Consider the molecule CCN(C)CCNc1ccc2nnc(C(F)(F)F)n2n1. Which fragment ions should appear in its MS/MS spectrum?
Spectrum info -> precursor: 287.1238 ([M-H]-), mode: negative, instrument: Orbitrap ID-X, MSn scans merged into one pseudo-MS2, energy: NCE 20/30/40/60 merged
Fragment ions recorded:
#	M/Z	INTENSITY [%]
1	64.0192	8.0
2	88.0004	19.8
3	89.0145	19.5
4	108.0067	5.1
5	112.0005	3.3
6	159.0175	12.0
7	187.0236	100.0
8	215.0419	3.2
9	228.0501	4.4
10	242.0658	6.2
11	287.1232	27.8
